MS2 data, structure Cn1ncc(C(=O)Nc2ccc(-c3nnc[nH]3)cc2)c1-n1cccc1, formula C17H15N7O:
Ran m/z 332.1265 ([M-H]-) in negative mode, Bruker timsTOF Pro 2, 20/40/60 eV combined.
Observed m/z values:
66.0350 / 4%
79.0306 / 4%
142.0412 / 2%
157.0412 / 3%
158.0597 / 6%
159.0676 / 4%
185.0472 / 100%
208.0646 / 11%
332.1273 / 88%
CCS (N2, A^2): 183.7
